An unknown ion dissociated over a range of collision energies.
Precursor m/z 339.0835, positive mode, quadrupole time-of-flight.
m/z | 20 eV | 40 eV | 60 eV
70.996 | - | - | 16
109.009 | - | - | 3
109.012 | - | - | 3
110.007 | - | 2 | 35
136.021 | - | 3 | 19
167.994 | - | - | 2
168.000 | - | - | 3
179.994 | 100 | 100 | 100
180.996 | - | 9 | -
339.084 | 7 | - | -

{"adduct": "[M+H]+", "fragments": "179.994 C8H6NS2+; 136.021 C7H6NS+; 110.007 C5H4NS+", "formula": "C15H18N2O3S2", "smiles": "C1C(C)OC(C(=O)OC)CN1Cc1cnc(-c2cccs2)s1"}
